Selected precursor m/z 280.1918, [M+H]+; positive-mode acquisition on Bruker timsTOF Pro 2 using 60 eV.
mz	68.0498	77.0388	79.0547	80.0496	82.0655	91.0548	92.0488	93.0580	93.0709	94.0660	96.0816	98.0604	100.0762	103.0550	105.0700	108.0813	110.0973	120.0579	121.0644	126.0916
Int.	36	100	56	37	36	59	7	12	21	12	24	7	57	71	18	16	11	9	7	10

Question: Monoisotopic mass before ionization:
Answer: 279.1834
Question: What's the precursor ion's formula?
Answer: C16H26NO3+
Question: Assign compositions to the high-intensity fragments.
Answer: 103.0550 C8H7+; 100.0762 C5H10NO+; 91.0548 C7H7+; 82.0655 C5H8N+; 80.0496 C5H6N+; 79.0547 C6H7+; 77.0388 C6H5+; 68.0498 C4H6N+
Question: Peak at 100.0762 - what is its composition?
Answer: C5H10NO+
Question: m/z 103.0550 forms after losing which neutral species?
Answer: C8H19NO3
Question: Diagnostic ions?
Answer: 91.0548 = benzyl/tropylium, 77.0388 = phenyl
Question: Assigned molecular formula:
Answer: C16H25NO3
Question: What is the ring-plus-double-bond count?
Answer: 5
Question: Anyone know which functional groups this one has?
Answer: alcohol, methoxy, tertiary amine, benzene ring, pyrrolidine
Question: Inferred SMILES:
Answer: CCc1cccc(OCCN2CC(OC)CC2CO)c1
